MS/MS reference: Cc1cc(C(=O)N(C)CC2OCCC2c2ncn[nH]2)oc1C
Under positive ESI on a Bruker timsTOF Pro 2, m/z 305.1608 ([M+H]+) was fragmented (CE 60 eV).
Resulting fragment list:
"152.0821","0.04" C7H10N3O+;
"134.0712","0.02" C7H8N3+;
"124.0878","0.03" C6H10N3+;
"123.0445","1.00" C7H7O2+;
"122.0718","0.13" C6H8N3+;
"120.0563","0.02" C6H6N3+;
"110.0714","0.09" C5H8N3+;
"109.0639","0.03";
"108.0554","0.03" C5H6N3+;
"107.0485","0.04" C7H7O+;
"96.0558","0.02" C4H6N3+;
"95.0606","0.04" C5H7N2+;
"82.0401","0.04" C3H4N3+;
"78.0342","0.03"
Collision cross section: 173.4
